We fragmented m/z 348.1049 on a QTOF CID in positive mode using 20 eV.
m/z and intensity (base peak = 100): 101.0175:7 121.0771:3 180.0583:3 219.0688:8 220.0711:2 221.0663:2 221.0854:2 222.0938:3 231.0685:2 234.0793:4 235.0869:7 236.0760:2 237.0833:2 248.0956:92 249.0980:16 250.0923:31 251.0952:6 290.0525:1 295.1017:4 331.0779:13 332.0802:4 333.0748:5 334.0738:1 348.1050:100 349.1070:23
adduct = [M+H]+
neutral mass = 347.0971
precursor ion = C16H19ClN5S+
fragments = 331.0779 C16H16ClN4S+; 295.1017 C16H15N4S+; 248.0956 C13H15ClN3+; 235.0869 C12H14ClN3+; 234.0793 C12H13ClN3+; 219.0688 C12H12ClN2+; 101.0175 C3H5N2S+
neutral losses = H3N (ammonia) to 331.0779
formula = C16H18ClN5S
rdbe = 10
groups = aniline nitrogen, benzene ring, pyrazole, aryl chloride
smiles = Cc1nnc(CNc2cnn(-c3ccccc3Cl)c2C(C)C)s1
